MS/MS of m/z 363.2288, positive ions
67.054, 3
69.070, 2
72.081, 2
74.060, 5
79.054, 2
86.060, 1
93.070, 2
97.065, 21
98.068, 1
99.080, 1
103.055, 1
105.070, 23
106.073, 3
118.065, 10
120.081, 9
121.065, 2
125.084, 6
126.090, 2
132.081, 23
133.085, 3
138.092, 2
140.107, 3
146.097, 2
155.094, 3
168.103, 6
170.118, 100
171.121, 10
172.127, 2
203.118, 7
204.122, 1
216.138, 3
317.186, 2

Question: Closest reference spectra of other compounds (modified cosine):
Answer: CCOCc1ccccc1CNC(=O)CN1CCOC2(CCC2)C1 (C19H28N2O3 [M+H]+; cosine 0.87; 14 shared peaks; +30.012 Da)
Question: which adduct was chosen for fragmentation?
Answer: [M+H]+
Question: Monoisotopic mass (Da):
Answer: 362.2206
Question: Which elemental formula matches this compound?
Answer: C20H30N2O4
Question: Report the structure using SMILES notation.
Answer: CCOCc1ccccc1CNC(=O)CN1CCOC2(CCOCC2)C1
Question: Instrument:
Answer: Bruker timsTOF Pro 2
Question: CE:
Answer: 40 eV
Question: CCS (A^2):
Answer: 192.5
